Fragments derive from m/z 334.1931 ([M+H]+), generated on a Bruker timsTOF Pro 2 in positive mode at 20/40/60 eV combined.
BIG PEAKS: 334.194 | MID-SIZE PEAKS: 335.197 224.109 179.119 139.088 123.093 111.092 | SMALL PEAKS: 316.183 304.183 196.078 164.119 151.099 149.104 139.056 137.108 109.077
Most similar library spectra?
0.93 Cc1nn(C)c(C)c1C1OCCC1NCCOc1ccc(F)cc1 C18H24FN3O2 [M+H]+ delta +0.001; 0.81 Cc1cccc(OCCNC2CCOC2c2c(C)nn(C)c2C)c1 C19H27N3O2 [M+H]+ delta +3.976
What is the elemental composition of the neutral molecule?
C18H24FN3O2
Which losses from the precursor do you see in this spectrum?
H2O (water) to 316.183
Detected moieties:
secondary amine, benzene ring, pyrazole, aryl fluoride
Top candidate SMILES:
Cc1nn(C)c(C)c1C1OCCC1NCCOc1ccccc1F
